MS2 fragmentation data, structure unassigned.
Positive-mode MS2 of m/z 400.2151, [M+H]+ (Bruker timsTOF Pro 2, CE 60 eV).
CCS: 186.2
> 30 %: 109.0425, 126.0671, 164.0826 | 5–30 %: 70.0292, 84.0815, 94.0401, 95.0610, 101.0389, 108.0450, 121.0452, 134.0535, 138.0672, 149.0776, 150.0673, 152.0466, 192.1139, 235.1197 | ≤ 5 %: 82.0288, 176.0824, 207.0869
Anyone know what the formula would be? C21H26FN5O2
Functional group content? methoxy, aniline nitrogen, urea, benzene ring, piperidine, pyrimidine, aryl fluoride
Write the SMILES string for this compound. c1(F)cccc(C2(CNC(=O)N3CCC(Nc4nccc(OC)n4)CC3)CC2)c1
